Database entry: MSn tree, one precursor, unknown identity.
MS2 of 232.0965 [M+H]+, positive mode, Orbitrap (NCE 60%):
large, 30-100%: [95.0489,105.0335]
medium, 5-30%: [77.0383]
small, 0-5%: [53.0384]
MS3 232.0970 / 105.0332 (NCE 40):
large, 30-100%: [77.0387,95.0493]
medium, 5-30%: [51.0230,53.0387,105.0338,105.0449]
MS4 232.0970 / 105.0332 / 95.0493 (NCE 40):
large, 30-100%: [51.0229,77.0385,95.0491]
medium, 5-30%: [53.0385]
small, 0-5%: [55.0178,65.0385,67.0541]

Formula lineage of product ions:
C13H14NO3+, minus C6H9NO2 gives C7H5O+
Q: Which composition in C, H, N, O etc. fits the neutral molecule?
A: C13H13NO3
Q: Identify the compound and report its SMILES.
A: O=C(c1ccccc1)N1CC2CC1(C(=O)O)C2
